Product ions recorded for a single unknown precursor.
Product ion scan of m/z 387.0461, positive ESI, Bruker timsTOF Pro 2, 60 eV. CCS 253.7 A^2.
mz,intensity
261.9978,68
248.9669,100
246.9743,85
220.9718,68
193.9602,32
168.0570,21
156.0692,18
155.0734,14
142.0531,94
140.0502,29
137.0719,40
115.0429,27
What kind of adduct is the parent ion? [M+H]+
Mass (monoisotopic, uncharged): 386.0378
Suggest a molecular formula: C17H15BrN4O2
What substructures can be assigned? amide; methoxy; benzene ring; pyridine; pyrazole; aryl bromide
Tentative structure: COc1ccc(N(C)C(=O)c2ccc(-n3cc(Br)cn3)cc2)cn1
